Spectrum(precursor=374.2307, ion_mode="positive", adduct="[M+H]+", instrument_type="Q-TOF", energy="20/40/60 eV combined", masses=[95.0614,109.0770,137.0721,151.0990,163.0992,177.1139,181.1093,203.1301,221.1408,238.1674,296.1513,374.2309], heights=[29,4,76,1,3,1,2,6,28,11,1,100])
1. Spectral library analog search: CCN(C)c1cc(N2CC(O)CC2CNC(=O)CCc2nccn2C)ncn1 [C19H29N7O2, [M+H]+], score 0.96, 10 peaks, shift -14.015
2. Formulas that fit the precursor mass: C18H27N7O2 (+2.1 ppm), C22H31NO4 (-5.1 ppm), C13H27F4N7O (+5.6 ppm); 38 CHNOPSFCl formulas within 10 ppm
3. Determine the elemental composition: C18H27N7O2
4. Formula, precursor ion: C18H28N7O2+
5. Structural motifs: amide; alcohol; pyrrolidine; imidazole; pyrimidine
6. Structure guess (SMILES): CN(C)c1cc(N2CC(O)CC2CNC(=O)CCc2nccn2C)ncn1
